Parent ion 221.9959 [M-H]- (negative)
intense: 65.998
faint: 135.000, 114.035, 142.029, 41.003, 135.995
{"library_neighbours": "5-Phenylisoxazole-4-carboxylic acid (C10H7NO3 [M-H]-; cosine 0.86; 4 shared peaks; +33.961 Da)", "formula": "C10H6ClNO3", "precursor_ion": "C10H5ClNO3-", "fragments": "114.035 C8H4N-, 65.998 C3NO-", "smiles": "O=C(O)c1cnoc1-c1ccc(Cl)cc1", "instrument": "Orbitrap ID-X", "collision_energy": "60% (normalized)"}
